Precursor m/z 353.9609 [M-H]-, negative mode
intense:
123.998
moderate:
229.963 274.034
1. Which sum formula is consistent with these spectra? C14H11BrFNO2S
2. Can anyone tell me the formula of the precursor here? C14H10BrFNO2S-
3. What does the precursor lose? BrH (hydrogen bromide) to 274.034
4. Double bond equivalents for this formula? 9
5. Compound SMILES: NC(=O)C(Sc1ccc(O)cc1)c1ccc(Br)cc1F
6. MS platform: Bruker timsTOF Pro 2
7. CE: 20 eV
8. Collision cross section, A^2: 171.8
